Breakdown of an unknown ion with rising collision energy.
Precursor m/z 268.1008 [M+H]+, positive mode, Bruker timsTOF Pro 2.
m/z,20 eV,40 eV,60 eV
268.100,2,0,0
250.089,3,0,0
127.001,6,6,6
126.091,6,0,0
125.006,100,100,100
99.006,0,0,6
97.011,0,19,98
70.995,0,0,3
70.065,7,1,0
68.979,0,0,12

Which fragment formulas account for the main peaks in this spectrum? 125.006 C6H5OS+, 97.011 C5H5S+. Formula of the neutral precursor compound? C13H17NO3S. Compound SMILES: Cc1cscc1C(=O)N(CC(C)C(=O)O)C1CC1.
